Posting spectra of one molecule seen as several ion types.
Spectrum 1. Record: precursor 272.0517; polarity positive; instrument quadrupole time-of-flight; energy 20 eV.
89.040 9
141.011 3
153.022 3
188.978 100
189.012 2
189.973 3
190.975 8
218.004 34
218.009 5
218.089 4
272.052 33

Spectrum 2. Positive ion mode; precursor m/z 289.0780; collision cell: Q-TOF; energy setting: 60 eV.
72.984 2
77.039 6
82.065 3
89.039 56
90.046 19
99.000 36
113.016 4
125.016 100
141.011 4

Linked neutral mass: 288.0710 from 272.0517 as [M+H-NH3]+; 288.0707 from 289.0780 as [M+H]+
Q: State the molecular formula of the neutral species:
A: C12H17ClN2O2S
Q: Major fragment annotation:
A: from the [M+H]+ precursor, 125.016 C7H6Cl+, 113.016 C6H6Cl+, 90.046 C7H6+, 89.039 C7H5+, 77.039 C6H5+
Q: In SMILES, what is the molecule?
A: Cc1ccc(S(=O)(=O)N2CCC(N)CC2)c(Cl)c1
